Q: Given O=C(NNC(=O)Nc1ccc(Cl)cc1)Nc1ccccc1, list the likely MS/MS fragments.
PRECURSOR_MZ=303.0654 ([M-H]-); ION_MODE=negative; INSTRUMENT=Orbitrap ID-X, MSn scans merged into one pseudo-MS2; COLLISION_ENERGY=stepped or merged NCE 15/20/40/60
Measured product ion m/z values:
41.9983|3
57.0093|3
92.0505|24
126.0115|100
150.0666|7
176.0461|5
184.0277|33
210.0071|3
